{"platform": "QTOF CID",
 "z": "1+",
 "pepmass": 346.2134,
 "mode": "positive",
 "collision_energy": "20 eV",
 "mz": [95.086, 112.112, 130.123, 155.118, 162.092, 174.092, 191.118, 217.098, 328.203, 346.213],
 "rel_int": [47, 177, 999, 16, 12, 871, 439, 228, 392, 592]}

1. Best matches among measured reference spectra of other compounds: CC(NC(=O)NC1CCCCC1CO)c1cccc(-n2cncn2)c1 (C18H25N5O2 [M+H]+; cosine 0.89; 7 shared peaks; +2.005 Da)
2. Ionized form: [M+H]+
3. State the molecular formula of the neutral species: C19H27N3O3
4. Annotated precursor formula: C19H28N3O3+
5. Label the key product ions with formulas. 328.203 C19H26N3O2+; 217.098 C12H13N2O2+; 191.118 C11H15N2O+; 174.092 C11H12NO+; 130.123 C7H16NO+; 112.112 C7H14N+; 95.086 C7H11+
6. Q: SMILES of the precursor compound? C(NC(=O)NCCc1c[nH]c2cccc(OC)c12)C1CCCCC1O
